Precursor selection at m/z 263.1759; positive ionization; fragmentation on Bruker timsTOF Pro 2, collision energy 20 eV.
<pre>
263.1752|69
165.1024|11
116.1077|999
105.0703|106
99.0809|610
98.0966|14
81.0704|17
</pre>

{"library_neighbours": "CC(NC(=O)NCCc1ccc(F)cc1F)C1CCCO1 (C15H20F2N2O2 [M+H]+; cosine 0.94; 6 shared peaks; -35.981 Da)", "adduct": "[M+H]+", "neutral_mass": "262.1681", "formula": "C15H22N2O2", "smiles": "Cc1ccc(CNC(=O)NC(C)C2CCCO2)cc1"}
